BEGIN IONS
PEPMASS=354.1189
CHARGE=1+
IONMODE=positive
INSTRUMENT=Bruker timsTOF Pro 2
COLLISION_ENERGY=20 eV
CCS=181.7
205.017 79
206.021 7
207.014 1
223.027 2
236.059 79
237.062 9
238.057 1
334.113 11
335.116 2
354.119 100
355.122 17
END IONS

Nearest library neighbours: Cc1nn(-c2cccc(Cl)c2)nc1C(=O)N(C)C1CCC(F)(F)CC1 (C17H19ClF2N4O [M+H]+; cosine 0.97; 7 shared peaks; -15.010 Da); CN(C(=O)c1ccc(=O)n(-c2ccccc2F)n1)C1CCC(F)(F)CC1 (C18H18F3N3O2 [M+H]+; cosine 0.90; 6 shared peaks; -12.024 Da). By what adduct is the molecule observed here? [M+H]+. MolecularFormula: C17H18ClF2N3O. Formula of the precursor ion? C17H19ClF2N3O+. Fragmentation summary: 334.113 C17H18ClFN3O+, 236.059 C11H11ClN3O+, 205.017 C10H6ClN2O+. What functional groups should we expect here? amide; benzene ring; pyrazole; aryl chloride. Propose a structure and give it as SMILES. CN(C(=O)c1ccn(-c2ccccc2Cl)n1)C1CCC(F)(F)CC1.
